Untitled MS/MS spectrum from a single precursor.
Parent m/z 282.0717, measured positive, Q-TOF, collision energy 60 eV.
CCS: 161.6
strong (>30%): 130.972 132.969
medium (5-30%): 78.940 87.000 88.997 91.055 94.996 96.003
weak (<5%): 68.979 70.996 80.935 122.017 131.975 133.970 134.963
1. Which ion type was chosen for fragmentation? [M+H-NH3]+
2. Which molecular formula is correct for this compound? C14H19ClN2OS
3. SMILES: C=CCN(Cc1ccc(Cl)s1)C(=O)CC1(N)CCC1
